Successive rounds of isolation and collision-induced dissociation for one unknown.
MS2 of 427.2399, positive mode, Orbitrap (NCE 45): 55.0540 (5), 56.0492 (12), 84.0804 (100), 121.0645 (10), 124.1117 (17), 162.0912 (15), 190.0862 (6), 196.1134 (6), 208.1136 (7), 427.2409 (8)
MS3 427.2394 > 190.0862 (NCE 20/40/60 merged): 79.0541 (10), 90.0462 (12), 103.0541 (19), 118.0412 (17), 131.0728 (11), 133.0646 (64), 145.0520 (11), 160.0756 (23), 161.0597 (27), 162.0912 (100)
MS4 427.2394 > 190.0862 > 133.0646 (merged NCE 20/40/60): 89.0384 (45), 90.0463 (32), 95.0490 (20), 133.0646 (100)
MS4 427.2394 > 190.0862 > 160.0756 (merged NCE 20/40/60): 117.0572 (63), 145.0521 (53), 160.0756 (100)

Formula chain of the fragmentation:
C25H32FN2O3+ -(C14H20FNO)-> C11H12NO2+ -(C2H3NO)-> C9H9O+
C25H32FN2O3+ -(C14H20FNO)-> C11H12NO2+ -(CH2O)-> C10H10NO+
adduct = [M+H]+
formula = C25H31FN2O3
smiles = COc1cccc(CC(=O)N2CCC(N3CCC(Oc4ccccc4F)CC3)CC2)c1
